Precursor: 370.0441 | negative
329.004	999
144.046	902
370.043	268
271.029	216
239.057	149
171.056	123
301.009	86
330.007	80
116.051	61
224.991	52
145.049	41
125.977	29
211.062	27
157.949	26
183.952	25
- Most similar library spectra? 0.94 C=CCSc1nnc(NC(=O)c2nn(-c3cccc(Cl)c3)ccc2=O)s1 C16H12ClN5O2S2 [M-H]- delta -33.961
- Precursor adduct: [M-H]-
- Give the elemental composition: C16H13N5O2S2
- What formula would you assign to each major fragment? 329.004 C13H7N5O2S2-, 171.056 C10H7N2O-
- Give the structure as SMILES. C=CCSc1nnc(NC(=O)c2nn(-c3ccccc3)ccc2=O)s1
- Which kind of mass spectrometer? Bruker timsTOF Pro 2
- CE: stepped 20/40/60 eV
- Collision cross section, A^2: 197.1
